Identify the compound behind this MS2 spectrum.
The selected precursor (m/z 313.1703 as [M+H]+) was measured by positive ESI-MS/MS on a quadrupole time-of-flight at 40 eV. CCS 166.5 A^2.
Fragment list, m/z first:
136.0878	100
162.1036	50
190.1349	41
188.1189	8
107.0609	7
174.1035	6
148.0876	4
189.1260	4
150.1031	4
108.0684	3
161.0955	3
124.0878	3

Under [M+H]+, neutral M equals 313.1703 - 1.0073 = 312.1630 Da.
Mass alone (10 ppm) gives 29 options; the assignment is C14H24N4O2S, error +3.3 ppm, RDBE 5.
Here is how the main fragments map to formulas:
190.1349 C11H16N3+, loss of C3H9NO2S
188.1189 C11H14N3+, loss of C3H11NO2S
174.1035 C10H12N3+, loss of C4H13NO2S
162.1036 C9H12N3+, loss of C5H13NO2S
148.0876 C8H10N3+, loss of C6H15NO2S
136.0878 C7H10N3+, loss of C7H15NO2S
107.0609 C6H7N2+, loss of C8H18N2O2S
Each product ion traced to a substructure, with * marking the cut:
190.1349 *C1CCN(c2nc(C)cc(C)n2)CC1
188.1189 *C1CCN(c2nc(C)cc(C)n2)CC1
107.0609 *c1nc(C)cc(C)n1
The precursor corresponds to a C14H24N4O2S species with structure C(C)S(=O)(=O)N(C)C1CCN(c2nc(C)cc(C)n2)CC1.
